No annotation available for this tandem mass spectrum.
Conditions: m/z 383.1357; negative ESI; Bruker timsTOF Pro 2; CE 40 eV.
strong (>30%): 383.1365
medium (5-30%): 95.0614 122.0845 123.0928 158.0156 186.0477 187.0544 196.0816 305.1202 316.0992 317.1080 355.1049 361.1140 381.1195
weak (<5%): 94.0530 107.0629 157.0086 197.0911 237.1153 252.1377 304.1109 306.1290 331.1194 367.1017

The [M-H]- assignment implies a neutral mass of 383.1357 + 1.0073 = 384.1430 Da.
Mass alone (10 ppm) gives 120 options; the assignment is C17H22F2N4O2S, error -0.5 ppm, RDBE 8.
Assign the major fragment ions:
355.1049 C15H17F2N4O2S-, loss of ethylene (C2H4)
317.1080 C15H17N4O2S-, loss of C2H4F2
316.0992 C15H16N4O2S-, loss of C2H5F2
187.0544 C7H11N2O2S-, loss of C10H10F2N2
123.0928 C7H11N2-, loss of C10H10F2N2O2S
122.0845 C7H10N2-, loss of C10H11F2N2O2S
95.0614 C5H7N2-, loss of C12H14F2N2O2S
Formula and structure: C17H22F2N4O2S; c12ccc(NS(=O)(=O)c3c(C)nn(CC)c3C)cc1CN(CC(F)F)C2
